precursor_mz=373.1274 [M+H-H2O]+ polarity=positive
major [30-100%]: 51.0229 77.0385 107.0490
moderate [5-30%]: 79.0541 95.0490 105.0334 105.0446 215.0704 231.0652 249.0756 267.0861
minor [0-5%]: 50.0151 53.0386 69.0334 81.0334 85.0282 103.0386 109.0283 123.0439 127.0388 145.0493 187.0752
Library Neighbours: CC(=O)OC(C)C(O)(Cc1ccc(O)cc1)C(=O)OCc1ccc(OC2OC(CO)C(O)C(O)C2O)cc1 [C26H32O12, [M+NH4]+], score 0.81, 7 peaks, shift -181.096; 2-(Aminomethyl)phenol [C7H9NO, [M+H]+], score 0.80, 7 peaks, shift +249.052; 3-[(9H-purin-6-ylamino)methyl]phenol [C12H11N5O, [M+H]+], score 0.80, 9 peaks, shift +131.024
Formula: C20H22O8
Fragments: 107.0490 C7H7O+, 105.0334 C7H5O+, 79.0541 C6H7+, 77.0385 C6H5+, 51.0229 C4H3+
Diagnostic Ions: 105.0334 = benzoyl; 77.0385 = phenyl
Smiles: c1cccc(CO)c1OC1OC(COC(=O)c2ccccc2)C(O)C(O)C1O
Name: Populin
Main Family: Salicaceae
Instrument: Orbitrap ID-X, MSn scans merged into one pseudo-MS2
Collision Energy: merged NCE 15/20/40/60
